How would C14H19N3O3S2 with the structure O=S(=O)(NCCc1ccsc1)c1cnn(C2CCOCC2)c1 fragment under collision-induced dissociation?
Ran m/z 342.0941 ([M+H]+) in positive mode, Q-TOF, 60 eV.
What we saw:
strong (>30%): 111.027
medium (5-30%): 130.991 97.012 77.039 67.055 65.040
weak (<5%): 138.038 123.027 110.019 99.028 85.066 85.011 83.025 81.046
